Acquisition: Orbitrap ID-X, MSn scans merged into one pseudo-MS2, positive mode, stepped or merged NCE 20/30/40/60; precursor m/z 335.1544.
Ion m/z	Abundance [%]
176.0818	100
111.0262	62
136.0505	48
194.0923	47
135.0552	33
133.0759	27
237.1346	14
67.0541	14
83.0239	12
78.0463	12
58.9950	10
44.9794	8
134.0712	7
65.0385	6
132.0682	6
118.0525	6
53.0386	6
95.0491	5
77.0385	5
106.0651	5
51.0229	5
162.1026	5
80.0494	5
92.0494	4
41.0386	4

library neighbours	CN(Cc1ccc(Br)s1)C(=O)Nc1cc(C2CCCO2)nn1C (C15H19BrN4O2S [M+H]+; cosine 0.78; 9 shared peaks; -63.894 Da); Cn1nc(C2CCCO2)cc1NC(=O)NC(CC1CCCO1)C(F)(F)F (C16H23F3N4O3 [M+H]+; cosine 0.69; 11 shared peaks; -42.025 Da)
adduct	[M+H]+
candidate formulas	C11H17F3N8O (-1.9 ppm), C16H22N4O2S (+2.3 ppm), C10H24F2N4O4S (-4.5 ppm); 25 CHNOPSFCl formulas within 5 ppm
formula	C16H22N4O2S
fragments	176.0818 C9H10N3O+, 136.0505 C6H6N3O+, 111.0262 C6H7S+
smiles	CN(Cc1ccc(C)s1)C(=O)Nc1cc(C2CCCO2)nn1C
